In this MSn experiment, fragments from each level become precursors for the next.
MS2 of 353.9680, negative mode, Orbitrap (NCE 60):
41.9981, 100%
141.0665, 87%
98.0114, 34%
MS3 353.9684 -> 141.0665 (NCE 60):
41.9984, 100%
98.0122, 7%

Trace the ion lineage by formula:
C10H14BrClN3O2S- -(C4H5BrClNS)-> C6H9N2O2-
- PRECURSOR_TYPE: [M+Cl]-
- Neutral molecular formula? C10H14BrN3O2S
- Inferred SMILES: CC(C)C(NC(=O)Nc1cscc1Br)C(N)=O
